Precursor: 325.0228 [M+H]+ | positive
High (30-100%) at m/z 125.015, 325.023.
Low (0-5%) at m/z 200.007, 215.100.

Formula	C14H13ClN2OS2
Smiles	Cn1c(SCc2ccccc2Cl)nc2c(c1=O)SCC2
Instrument	Orbitrap ID-X
Collision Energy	20% (normalized)
